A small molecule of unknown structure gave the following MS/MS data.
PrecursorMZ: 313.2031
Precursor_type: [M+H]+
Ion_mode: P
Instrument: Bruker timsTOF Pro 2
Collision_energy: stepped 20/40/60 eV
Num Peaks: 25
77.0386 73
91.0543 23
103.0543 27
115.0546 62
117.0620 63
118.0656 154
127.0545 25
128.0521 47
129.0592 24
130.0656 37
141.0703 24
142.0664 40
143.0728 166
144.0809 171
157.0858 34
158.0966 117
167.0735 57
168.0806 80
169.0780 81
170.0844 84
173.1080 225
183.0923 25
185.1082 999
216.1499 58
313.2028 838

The [M+H]+ assignment implies a neutral mass of 313.2031 - 1.0073 = 312.1958 Da.
19 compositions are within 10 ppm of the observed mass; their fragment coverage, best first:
C18H24N4O +2.6 ppm, 91%
C11H21FN10 +7.5 ppm, 87%
C8H22F2N10O +3.9 ppm, 69%
C18H24N4O was retained as the molecular formula: +2.6 ppm, RDBE 9, best fragment agreement.
Identify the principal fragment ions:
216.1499 C13H18N3+, loss of C5H7NO
185.1082 C12H13N2+, loss of C6H12N2O
173.1080 C11H13N2+, loss of C7H12N2O
170.0844 C11H10N2+, loss of C7H15N2O
169.0780 C11H9N2+, loss of C7H16N2O
168.0806 C12H10N+, loss of C6H15N3O
167.0735 C12H9N+, loss of C6H16N3O
142.0664 C10H8N+, loss of C8H17N3O
77.0386 C6H5+, loss of C12H20N4O; phenyl
Product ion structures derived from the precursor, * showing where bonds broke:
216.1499 *N(C)Cc1c(C)nn(-c2ccccc2)c1C
185.1082 *Cc1c(C)nn(-c2ccccc2)c1C
173.1080 *c1c(C)nn(-c2ccccc2)c1C
170.0844 *c1c(C)nn(-c2ccccc2)c1C
The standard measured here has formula C18H24N4O and structure Cc1nn(-c2ccccc2)c(C)c1CN(C)C(=O)NCC1CC1.
